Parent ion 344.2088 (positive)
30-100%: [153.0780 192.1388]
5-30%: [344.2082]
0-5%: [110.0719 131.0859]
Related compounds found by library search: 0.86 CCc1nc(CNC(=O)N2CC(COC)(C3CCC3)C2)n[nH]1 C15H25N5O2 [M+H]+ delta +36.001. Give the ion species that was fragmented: [M+H]+. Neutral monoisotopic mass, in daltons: 343.2008. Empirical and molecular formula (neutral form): C18H25N5O2. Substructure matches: urea; benzene ring; morpholine. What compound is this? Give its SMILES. C(=O)(NCc1nncn1CC)N1CCOC(CCc2ccccc2)C1. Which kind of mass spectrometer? Bruker timsTOF Pro 2. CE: 20 eV. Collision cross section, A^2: 181.8.
